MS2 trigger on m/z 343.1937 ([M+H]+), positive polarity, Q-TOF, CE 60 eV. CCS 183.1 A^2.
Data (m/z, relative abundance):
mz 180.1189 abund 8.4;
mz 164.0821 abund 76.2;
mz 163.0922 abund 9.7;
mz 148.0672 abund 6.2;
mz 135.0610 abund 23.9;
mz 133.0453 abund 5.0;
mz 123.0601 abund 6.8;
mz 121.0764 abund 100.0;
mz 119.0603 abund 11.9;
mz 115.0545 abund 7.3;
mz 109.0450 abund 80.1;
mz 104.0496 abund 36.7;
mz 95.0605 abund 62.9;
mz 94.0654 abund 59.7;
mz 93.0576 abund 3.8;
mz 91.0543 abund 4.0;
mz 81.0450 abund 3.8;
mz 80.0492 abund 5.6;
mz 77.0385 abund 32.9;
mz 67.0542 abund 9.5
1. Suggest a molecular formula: C19H23FN4O
2. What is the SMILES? O=C(NC1CCc2[nH]cnc2C1)N1CCC(Cc2ccc(F)cc2)C1
